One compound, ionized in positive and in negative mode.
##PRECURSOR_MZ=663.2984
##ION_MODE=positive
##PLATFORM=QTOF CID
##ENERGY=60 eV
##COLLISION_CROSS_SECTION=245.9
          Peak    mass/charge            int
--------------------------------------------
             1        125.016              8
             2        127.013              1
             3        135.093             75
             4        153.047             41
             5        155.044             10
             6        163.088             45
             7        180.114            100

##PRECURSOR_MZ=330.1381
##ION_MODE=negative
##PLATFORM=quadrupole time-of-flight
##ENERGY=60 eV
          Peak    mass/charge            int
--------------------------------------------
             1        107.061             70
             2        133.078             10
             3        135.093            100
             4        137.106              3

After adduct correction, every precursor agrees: 331.1456 from 663.2984 as [2M+H]+; 331.1454 from 330.1381 as [M-H]-.
formula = C18H22ClN3O
fragments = from the [2M+H]+ precursor, 180.114 C9H14N3O+; 153.047 C9H10Cl+; 135.093 C8H11N2+; 125.016 C7H6Cl+
name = N-[2-(3-chlorophenyl)propan-2-yl]-2-(4,5,6,7-tetrahydro-1H-indazol-3-yl)acetamide
smiles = CC(C)(NC(=O)Cc1n[nH]c2c1CCCC2)c1cccc(Cl)c1
